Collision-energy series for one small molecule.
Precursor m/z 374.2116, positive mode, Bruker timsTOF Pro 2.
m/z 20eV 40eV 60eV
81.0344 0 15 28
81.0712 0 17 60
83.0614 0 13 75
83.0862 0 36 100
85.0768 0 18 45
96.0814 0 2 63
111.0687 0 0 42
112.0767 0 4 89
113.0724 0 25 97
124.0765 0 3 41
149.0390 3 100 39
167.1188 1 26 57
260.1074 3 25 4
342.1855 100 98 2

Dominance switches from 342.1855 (C16H28N3O3S+) to 83.0862 (C6H11+) across the collision energy range.
Adduct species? [M+H]+
Which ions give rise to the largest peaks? 342.1855 C16H28N3O3S+, 260.1074 C10H18N3O3S+, 167.1188 C9H15N2O+, 124.0765 C7H10NO+, 113.0724 C5H9N2O+, 112.0767 C6H10NO+, 111.0687 C6H9NO+, 96.0814 C6H10N+
Suggest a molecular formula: C17H31N3O4S
Write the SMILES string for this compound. COC(C(=O)N1CCN(S(=O)(=O)N(C)C2CCCCC2)CC1)C1CC1
